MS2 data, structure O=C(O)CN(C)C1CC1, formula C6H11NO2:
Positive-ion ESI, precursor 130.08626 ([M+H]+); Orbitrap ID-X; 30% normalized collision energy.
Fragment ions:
41.03852;6  42.03374;14  44.04938;31  56.04931;3  70.06488;10  71.07271;29  84.08055;100  130.08616;8
